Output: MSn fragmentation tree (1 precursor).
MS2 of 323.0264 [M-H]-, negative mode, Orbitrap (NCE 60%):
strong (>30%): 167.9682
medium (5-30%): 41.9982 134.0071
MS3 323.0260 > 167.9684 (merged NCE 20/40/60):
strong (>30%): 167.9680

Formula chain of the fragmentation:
C14H12ClN2O3S- -(C7H9NO3)-> C7H3ClNS-
FORMULA	C14H13ClN2O3S
SMILES	O=C(O)C1CCCCN1C(=O)c1sc2ncccc2c1Cl
